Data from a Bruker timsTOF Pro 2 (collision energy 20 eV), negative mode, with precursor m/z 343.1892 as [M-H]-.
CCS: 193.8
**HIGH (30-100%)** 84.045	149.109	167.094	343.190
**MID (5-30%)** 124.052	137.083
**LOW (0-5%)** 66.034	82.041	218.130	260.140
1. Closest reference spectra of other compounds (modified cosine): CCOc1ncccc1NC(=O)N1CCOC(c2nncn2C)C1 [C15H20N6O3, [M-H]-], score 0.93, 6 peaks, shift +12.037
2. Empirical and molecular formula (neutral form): C17H24N6O2
3. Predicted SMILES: Cn1cnnc1C1CN(C(=O)Nc2ccc(C(C)(C)C)nc2)CCO1
